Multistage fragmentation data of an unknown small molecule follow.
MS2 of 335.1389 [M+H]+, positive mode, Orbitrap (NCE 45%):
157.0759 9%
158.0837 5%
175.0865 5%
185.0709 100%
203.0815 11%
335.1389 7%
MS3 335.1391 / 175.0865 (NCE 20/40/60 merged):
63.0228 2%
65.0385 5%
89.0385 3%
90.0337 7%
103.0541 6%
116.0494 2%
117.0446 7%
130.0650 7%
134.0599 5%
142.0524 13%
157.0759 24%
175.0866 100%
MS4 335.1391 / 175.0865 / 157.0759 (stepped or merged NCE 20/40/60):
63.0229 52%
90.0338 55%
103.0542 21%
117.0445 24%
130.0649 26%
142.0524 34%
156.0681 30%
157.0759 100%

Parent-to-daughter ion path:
C20H19N2O3+, minus C10H8O2 gives C10H11N2O+, minus H2O gives C10H9N2+
{"formula": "C20H18N2O3", "smiles": "Cc1ccc(C(=O)COC(=O)c2ccc3nc(C)c(C)nc3c2)cc1"}
